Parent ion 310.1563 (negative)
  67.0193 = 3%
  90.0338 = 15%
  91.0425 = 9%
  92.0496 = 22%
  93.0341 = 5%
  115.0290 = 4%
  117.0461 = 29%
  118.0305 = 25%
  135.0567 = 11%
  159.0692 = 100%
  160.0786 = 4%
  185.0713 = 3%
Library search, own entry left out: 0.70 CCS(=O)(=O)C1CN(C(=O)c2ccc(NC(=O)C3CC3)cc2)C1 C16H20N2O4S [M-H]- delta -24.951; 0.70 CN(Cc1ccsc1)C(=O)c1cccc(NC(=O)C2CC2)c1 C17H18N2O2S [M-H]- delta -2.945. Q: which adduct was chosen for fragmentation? [M-H]-. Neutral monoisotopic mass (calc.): 311.1634. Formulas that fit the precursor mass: C18H21N3O2 (+0.6 ppm), C13H27FNO4P (-8.3 ppm), C16H20F3N3 (+8.5 ppm); 26 CHNOPSFCl formulas within 10 ppm. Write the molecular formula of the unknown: C18H21N3O2. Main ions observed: 160.0786 C10H10NO-; 159.0692 C10H9NO-; 135.0567 C7H7N2O-; 118.0305 C7H4NO-; 117.0461 C7H5N2-; 92.0496 C6H6N-; 91.0425 C6H5N-; 90.0338 C6H4N-. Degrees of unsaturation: 10. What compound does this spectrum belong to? 4-cyclopropaneamido-N-[(1,5-dimethyl-1H-pyrrol-2-yl)methyl]benzamide. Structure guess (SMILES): Cc1ccc(CNC(=O)c2ccc(NC(=O)C3CC3)cc2)n1C. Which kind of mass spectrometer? Bruker timsTOF Pro 2. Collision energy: 60 eV. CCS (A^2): 189.9.
